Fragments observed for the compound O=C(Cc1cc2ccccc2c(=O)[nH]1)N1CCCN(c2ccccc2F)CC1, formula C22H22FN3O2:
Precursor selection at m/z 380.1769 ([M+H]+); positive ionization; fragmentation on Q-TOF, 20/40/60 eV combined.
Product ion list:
Peak m/z: 77.039, 103.055, 124.056, 130.066, 131.050, 138.072, 152.088, 158.061, 167.099, 186.056, 193.078, 195.130, 243.114, 269.129, 380.178
I(rel): 3, 12, 7, 7, 32, 12, 8, 100, 6, 42, 3, 74, 3, 2, 85
